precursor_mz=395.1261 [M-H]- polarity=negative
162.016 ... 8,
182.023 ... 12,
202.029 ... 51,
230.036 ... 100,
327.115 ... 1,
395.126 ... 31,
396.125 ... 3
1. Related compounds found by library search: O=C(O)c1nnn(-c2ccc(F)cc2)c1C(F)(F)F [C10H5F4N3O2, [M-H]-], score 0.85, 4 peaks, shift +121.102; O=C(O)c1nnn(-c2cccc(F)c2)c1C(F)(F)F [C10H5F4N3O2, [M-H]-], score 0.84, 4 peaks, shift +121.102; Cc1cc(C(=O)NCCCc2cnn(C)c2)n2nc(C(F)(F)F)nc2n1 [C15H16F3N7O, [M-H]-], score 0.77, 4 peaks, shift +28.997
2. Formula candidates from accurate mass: C13H18FN10O2P (-0.5 ppm), C15H26Cl2N4O4 (+0.7 ppm), C12H25N6O5PS (-2.8 ppm), C17H16F4N6O (+3.0 ppm), C12H23ClFN8O2P (-5.1 ppm); 166 CHNOPSFCl formulas within 10 ppm
3. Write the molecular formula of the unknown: C17H16F4N6O
4. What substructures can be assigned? amide, benzene ring, pyrazole, trifluoromethyl, aryl fluoride
5. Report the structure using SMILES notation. CC(C)(C)n1cc(NC(=O)c2nnn(-c3ccc(F)cc3)c2C(F)(F)F)cn1
6. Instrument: Bruker timsTOF Pro 2
7. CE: 20 eV
8. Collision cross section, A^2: 190.8
